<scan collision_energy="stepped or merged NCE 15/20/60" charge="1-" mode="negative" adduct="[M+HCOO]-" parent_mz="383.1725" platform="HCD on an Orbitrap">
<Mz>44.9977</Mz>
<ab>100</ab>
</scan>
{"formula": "C19H22N4O2", "groups": "amide; aniline nitrogen; urea; benzene ring", "smiles": "CN1CCN(C(=O)c2ccc(CNC(N)=O)cc2)Cc2ccccc21"}
